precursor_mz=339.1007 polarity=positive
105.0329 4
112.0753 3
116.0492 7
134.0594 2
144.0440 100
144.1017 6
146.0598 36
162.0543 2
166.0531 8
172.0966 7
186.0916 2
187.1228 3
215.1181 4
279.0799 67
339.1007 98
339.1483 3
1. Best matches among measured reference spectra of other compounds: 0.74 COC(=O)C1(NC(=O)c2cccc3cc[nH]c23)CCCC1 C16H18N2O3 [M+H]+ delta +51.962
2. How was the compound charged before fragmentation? [M+H]+
3. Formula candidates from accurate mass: C15H18N2O5S (-0.6 ppm), C9H16F5N4O2P (+0.9 ppm), C12H22ClF3O3S (+1.2 ppm), C18H14F4O2 (+1.3 ppm), C14H24FO2PS2 (-1.5 ppm); 49 CHNOPSFCl formulas within 5 ppm
4. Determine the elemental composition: C15H18N2O5S
5. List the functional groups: ester; methoxy; sulfonamide; benzene ring
6. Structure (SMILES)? COC(=O)C(NS(=O)(=O)c1cnc(-c2ccccc2)o1)C(C)C
7. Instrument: Orbitrap ID-X
8. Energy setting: NCE 20%
